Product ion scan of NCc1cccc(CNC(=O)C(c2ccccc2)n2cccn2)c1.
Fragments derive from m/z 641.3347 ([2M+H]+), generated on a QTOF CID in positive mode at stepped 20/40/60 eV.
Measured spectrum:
strong (>30%): 321.172 236.108
medium (5-30%): 193.102 171.093 120.081 247.124 218.097
CCS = 249.8
